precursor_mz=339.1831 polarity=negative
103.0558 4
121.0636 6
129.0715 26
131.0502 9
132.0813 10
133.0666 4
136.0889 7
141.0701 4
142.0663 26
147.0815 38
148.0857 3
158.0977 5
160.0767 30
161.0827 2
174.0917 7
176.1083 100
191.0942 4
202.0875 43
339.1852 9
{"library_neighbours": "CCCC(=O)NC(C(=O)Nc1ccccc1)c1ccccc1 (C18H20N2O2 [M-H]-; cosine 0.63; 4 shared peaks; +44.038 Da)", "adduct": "[M-H]-", "neutral_mass": "340.1899", "formula": "C19H24N4O2", "rdbe": "10", "name": "1-(3-cyclopropyl-1-methyl-1H-pyrazol-4-yl)-3-{[(1s,3s)-3-hydroxy-1-phenylcyclobutyl]methyl}urea", "smiles": "Cn1cc(NC(=O)NCC2(c3ccccc3)CC(O)C2)c(C2CC2)n1", "instrument": "Bruker timsTOF Pro 2", "collision_energy": "stepped 20/40/60 eV", "ccs": "191.2"}
